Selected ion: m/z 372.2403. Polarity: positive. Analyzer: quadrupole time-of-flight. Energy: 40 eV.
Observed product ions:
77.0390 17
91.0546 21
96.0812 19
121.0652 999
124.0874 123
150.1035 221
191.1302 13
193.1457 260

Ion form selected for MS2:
[M+H]+
Which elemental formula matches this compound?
C20H29N5O2
Putative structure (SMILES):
n1ncn(CC)c1C1CCCN(CC(=O)N(C)Cc2ccc(OC)cc2)C1
Chemical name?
2-[3-(4-ethyl-4H-1,2,4-triazol-3-yl)piperidin-1-yl]-N-[(4-methoxyphenyl)methyl]-N-methylacetamide
